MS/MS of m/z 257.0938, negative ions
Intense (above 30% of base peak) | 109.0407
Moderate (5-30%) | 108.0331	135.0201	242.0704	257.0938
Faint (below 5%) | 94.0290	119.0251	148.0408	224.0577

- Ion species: [M-H]-
- Based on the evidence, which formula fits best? C14H14N2O3
- Fragment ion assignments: 242.0704 C13H10N2O3-; 135.0201 C6H3N2O2-; 109.0407 C5H5N2O-; 108.0331 C5H4N2O-
- What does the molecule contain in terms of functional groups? amide; methoxy; benzene ring; pyridine
- Structure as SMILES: COC(C(=O)Nc1cnccc1O)c1ccccc1
- MS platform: Bruker timsTOF Pro 2
- Energy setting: stepped 20/40/60 eV
- Collision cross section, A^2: 161.8
